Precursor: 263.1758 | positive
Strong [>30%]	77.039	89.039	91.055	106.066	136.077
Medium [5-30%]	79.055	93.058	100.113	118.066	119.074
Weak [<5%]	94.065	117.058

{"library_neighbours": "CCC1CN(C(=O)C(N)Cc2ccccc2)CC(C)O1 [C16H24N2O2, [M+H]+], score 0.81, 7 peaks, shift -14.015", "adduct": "[M+H]+", "candidate_formulas": "C15H22N2O2 (+1.5 ppm), C12H23FN2O3 (-2.9 ppm), C10H23ClN6 (+4.8 ppm), C14H27ClO2 (-5.5 ppm), C8H19FN8O (+7.4 ppm); 7 CHNOPSFCl formulas within 10 ppm", "formula": "C15H22N2O2", "fragments": "136.077 C8H10NO+; 106.066 C7H8N+; 91.055 C7H7+; 89.039 C7H5+; 77.039 C6H5+", "smiles": "O=C(CNc1cccc(CO)c1)N1CCCCCC1", "instrument": "Bruker timsTOF Pro 2", "collision_energy": "60 eV", "ccs": "166.1"}
